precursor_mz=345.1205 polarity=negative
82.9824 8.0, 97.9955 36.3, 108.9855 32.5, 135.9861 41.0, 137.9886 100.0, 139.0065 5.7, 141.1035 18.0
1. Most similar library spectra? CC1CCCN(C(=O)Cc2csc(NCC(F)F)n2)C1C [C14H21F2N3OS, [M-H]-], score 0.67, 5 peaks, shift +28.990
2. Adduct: [M-H]-
3. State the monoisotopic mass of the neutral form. 346.1275
4. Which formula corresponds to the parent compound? C14H20F2N4O2S
5. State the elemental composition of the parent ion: C14H19F2N4O2S-
6. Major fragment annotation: 137.9886 C5H2N2OS-, 135.9861 C6H2NOS-, 108.9855 C4HN2S-
7. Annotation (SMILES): CC(=O)NC1CCCN(C(=O)Cc2csc(NCC(F)F)n2)C1
8. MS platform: Bruker timsTOF Pro 2
9. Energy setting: 60 eV
10. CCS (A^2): 182.5
